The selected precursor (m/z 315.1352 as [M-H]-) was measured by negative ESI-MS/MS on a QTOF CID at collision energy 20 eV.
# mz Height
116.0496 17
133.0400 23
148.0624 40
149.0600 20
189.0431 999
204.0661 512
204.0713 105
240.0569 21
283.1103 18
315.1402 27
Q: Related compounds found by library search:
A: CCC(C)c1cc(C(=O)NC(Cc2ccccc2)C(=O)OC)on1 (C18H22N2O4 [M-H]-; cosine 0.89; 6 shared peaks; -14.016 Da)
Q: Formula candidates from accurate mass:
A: C8H22FN6O4P (+0.2 ppm), C17H20N2O4 (+0.5 ppm), C18H16N6 (-3.7 ppm), C9H25ClN6O2S (-7.4 ppm), C17H20F4O (-8.1 ppm); 47 CHNOPSFCl formulas within 10 ppm
Q: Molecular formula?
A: C17H20N2O4
Q: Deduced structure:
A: COC(=O)C(Cc1ccccc1)NC(=O)c1cc(C(C)C)no1
